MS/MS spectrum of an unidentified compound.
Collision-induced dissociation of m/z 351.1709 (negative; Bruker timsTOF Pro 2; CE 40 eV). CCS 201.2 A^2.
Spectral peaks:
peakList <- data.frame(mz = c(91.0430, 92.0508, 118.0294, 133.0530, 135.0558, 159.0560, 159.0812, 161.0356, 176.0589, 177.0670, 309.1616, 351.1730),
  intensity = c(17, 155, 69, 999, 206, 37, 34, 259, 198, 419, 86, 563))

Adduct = [M-H]-
Formula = C21H24N2O3
Smiles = COc1ccc(C2(NC(=O)c3ccc(NC(C)=O)cc3)CCCC2)cc1
